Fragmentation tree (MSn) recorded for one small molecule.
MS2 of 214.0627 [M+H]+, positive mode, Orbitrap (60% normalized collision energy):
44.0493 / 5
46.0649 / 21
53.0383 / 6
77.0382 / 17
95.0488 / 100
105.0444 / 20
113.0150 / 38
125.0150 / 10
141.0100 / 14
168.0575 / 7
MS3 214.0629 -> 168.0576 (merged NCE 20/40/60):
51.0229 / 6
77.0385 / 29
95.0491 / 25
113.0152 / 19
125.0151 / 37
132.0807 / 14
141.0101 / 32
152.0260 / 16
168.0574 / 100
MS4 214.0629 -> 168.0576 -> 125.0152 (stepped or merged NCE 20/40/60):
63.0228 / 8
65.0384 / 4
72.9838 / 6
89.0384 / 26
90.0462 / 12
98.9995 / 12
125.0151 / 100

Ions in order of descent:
C10H13ClNO2+ -(CH2O2)-> C9H11ClN+ -(C2H5N)-> C7H6Cl+
Formula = C10H12ClNO2
Smiles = CN(C)C(C(=O)O)c1ccccc1Cl
